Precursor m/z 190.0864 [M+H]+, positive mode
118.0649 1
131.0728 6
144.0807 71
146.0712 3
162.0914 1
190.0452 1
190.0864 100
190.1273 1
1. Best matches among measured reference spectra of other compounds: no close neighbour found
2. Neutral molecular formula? C11H11NO2
3. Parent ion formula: C11H12NO2+
4. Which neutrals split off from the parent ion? CH2O2 (formic acid (or H2O + CO)) to 144.0807
5. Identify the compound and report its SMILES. Cc1cc2ccccc2n1CC(=O)O
6. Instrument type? Orbitrap ID-X
7. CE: NCE 20%
